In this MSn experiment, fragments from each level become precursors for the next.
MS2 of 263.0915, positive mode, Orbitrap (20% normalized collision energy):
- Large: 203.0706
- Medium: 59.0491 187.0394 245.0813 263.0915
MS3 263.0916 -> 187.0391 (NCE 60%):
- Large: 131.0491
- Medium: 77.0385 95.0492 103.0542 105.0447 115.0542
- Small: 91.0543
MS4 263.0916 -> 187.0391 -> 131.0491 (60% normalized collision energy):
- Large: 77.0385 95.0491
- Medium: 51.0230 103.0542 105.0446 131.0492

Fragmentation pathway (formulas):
C14H15O5+ -(C3H8O2)-> C11H7O3+ -(C2O2)-> C9H7O+
ADDUCT	[M+H]+
FORMULA	C14H14O5
CLASS	Phenylpropanoids and polyketides > Coumarins and derivatives > Pyranocoumarins
NAME	Khellactone
SMILES	CC1(C)Oc2ccc3ccc(=O)oc3c2C(O)C1O
REPORTED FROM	Peucedanum japonicum, Ammi visnaga, among others
